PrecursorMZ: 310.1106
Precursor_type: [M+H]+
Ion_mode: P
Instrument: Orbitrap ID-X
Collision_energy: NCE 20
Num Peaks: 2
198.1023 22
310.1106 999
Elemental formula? C18H16ClN3
State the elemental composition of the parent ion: C18H17ClN3+
Functional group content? aniline nitrogen, benzene ring, pyrazole, aryl chloride
Putative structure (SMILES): Cc1cc2n(n1)C(c1ccc(Cl)cc1)Nc1c(C)cccc1-2
